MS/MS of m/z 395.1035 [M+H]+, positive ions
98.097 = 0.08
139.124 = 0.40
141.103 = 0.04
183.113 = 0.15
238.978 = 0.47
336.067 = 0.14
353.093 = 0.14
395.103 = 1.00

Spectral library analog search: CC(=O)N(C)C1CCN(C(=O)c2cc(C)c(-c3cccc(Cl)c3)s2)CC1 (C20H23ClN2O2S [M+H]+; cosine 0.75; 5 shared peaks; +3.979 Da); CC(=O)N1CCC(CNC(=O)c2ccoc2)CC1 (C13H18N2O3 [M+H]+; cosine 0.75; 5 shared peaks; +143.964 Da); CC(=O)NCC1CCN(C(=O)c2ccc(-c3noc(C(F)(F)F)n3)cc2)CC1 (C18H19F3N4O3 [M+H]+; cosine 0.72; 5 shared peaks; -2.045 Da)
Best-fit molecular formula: C18H20Cl2N4O2
Resolved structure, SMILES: CC(=O)NCC1CCCN(C(=O)c2cnn(-c3ccc(Cl)cc3Cl)c2)C1
MS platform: Bruker timsTOF Pro 2
Which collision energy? 20 eV
CCS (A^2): 195.2
